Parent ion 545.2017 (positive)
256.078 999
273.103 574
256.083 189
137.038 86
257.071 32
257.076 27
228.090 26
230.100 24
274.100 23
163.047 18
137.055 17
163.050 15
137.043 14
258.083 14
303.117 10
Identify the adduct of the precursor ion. [2M+H]+. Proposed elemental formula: C15H13FN2O2. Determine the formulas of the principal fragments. 273.103 C15H14FN2O2+. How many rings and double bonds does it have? 10. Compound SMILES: Cc1c(F)cccc1C(=O)Nc1cccc(C(N)=O)c1. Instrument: Bruker timsTOF Pro 2. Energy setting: 40 eV. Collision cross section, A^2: 234.4.
